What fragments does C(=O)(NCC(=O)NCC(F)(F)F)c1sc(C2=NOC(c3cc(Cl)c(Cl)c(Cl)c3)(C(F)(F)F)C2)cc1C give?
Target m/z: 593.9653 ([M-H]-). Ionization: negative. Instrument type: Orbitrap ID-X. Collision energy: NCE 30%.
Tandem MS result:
```text
181.0229 100 = C5H4F3N2O2-
161.0167 92 = C5H3F2N2O2-
57.9755 7
411.9342 4
136.0225 4 = C7H6NS-
341.9305 3
153.0279 3 = C4H4F3N2O-
```
